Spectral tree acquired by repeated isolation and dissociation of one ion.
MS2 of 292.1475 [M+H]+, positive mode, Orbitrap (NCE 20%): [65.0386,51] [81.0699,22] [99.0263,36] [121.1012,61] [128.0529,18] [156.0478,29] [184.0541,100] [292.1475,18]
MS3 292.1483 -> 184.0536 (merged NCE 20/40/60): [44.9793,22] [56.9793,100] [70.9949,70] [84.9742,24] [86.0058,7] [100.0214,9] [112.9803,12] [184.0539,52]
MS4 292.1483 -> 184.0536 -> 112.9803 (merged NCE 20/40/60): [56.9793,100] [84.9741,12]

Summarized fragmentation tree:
C15H22N3OS+ -(C8H12)-> C7H10N3OS+ -(C4H9N)-> C3HN2OS+
Write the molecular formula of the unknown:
C15H21N3OS
SMILES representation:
O=C(c1csnn1)N(CCC1CC2CCC1C2)C1CC1
